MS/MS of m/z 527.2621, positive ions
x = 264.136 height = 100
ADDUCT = [2M+H]+
NEUTRAL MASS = 263.1270
FORMULA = C13H17N3O3
FRAGMENTS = 264.136 C13H18N3O3+
INSTRUMENT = Bruker timsTOF Pro 2
COLLISION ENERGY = 20 eV
CCS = 214.8
